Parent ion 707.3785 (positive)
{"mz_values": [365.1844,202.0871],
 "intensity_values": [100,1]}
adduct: [2M+Na]+
formula: C20H26N2O3
precursor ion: C40H52N4NaO6+
rdbe: 9
smiles: O=C1CCCN1Cc1cccc(C(=O)N2CCOC3CCCCC32)c1
instrument: Bruker timsTOF Pro 2
collision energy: 60 eV
ccs: 260.6
